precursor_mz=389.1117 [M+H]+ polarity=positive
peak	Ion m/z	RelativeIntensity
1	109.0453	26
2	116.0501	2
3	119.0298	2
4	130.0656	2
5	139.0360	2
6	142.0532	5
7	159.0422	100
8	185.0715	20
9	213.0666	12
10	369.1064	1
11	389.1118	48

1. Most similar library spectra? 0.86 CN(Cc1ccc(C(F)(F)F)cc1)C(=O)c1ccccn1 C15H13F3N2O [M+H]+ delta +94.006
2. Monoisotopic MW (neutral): 388.1035
3. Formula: C20H15F3N2O3
4. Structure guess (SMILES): Cc1cc(=O)c(C(=O)OCc2ccccc2C(F)(F)F)nn1-c1ccccc1
5. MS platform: Bruker timsTOF Pro 2
6. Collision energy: 20/40/60 eV combined
7. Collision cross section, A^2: 183.3
